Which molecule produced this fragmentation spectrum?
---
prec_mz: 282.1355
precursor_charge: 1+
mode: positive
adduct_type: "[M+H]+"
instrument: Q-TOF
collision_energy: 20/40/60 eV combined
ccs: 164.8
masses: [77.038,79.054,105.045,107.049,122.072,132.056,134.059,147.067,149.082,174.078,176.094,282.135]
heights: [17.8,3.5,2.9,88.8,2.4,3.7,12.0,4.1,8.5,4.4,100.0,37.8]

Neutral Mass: 281.1277
Precursor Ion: C15H16N5O+
Fragments: 176.094 C8H10N5+; 174.078 C8H8N5+; 134.059 C8H8NO+; 107.049 C7H7O+; 77.038 C6H5+
Diagnostic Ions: 107.049 = hydroxybenzyl; 77.038 = phenyl
Formula: C15H15N5O
Rdbe: 11
Groups: phenol, aniline nitrogen, benzene ring, pyridine, pyrimidine
Smiles: CN(Cc1ccc(O)cc1)c1ncnc2nc(N)ccc12
